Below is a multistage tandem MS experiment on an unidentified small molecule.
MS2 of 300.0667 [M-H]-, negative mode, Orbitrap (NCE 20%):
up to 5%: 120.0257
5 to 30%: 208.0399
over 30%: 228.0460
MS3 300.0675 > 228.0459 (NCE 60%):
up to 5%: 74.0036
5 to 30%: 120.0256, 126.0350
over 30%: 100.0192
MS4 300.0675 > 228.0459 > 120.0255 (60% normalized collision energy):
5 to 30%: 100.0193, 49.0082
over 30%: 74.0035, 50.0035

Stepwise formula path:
C16H11FNO4- -(FH5O3)-> C16H6NO-
Q: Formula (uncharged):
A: C16H12FNO4
Q: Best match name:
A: Cyhalofop
Q: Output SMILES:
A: CC(Oc1ccc(Oc2ccc(C#N)cc2F)cc1)C(=O)O
